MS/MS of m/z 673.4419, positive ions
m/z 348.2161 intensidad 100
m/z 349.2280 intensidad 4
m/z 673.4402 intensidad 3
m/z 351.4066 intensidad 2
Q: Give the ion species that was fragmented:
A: [2M+Na]+
Q: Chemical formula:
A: C19H27N5
Q: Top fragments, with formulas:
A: 348.2161 C19H27N5Na+
Q: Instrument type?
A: Bruker timsTOF Pro 2
Q: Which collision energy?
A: 20/40/60 eV combined
Q: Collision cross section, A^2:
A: 284.9
